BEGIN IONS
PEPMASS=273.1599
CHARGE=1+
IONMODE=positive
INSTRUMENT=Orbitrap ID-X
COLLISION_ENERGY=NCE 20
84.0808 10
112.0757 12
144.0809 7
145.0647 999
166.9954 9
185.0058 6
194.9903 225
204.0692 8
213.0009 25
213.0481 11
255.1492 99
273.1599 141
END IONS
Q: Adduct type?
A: [M+H]+
Q: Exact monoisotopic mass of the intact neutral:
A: 272.1525
Q: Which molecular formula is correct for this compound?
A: C16H20N2O2
Q: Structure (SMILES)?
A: O=C(NC1CCCCNC1=O)c1ccc2c(c1)CCC2
